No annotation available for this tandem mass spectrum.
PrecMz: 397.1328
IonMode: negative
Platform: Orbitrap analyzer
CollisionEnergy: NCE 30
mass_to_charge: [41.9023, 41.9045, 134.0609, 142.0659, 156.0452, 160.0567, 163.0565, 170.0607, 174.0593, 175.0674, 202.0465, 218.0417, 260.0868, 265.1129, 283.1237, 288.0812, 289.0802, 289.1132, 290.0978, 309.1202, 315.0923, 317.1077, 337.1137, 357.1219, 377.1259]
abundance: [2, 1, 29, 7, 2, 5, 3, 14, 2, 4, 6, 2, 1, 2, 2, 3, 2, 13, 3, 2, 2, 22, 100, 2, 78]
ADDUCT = [M-H]-
FORMULA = C20H19F5N2O
SMILES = Fc1ccc2c(CCNCc3cccc(OCC(F)(F)C(F)F)c3)c[nH]c2c1
NAME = Idalopirdine
